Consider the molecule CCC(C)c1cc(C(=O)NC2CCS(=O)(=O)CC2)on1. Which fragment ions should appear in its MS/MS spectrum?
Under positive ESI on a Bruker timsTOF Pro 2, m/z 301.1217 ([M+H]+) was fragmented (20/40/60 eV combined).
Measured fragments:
- 301.122 | 1000
- 133.033 | 329
- 169.098 | 233
- 113.035 | 233
- 152.073 | 127
- 245.060 | 114
- 151.088 | 77
- 105.034 | 60
- 217.064 | 30
- 148.076 | 28
- 124.076 | 28
- 77.039 | 26
- 126.092 | 25
- 176.071 | 25
CCS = 173.0
